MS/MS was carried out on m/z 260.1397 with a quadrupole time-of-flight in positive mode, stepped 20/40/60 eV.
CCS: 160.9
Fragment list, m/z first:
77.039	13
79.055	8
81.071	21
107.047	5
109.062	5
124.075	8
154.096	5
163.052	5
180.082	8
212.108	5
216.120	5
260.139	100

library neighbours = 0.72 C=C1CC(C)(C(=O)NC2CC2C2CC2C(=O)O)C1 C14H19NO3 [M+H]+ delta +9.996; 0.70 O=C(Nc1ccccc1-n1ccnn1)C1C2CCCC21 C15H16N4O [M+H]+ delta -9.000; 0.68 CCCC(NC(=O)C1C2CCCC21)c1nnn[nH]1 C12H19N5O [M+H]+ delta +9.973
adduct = [M+H]+
candidate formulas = C14H17N3O2 (+1.3 ppm), C11H21ClF3N (+3.7 ppm), C13H22ClNO2 (-5.7 ppm); 12 CHNOPSFCl formulas within 10 ppm
formula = C14H17N3O2
groups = primary amine; furan
smiles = Cc1cc(-c2noc(C3CC(N)C4CC34)n2)c(C)o1
name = rac-(1R,2R,4S,5S)-4-[3-(2,5-dimethylfuran-3-yl)-1,2,4-oxadiazol-5-yl]bicyclo[3.1.0]hexan-2-amine
